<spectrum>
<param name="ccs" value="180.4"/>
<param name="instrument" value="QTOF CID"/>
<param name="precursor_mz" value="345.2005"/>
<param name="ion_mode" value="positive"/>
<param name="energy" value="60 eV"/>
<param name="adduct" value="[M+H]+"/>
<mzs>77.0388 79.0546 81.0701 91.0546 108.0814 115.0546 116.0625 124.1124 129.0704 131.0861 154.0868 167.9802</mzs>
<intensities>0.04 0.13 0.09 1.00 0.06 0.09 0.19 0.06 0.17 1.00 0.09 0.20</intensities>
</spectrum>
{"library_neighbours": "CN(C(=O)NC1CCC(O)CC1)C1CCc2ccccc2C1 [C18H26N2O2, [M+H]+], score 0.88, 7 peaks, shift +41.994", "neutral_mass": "344.1922", "formula": "C20H28N2OS", "fragments": "131.0861 C10H11+, 129.0704 C10H9+, 124.1124 C8H14N+, 116.0625 C9H8+, 115.0546 C9H7+, 91.0546 C7H7+, 81.0701 C6H9+, 79.0546 C6H7+", "smiles": "O=C(CSC1CCCc2ccccc21)NC1CCN(C2CC2)CC1"}
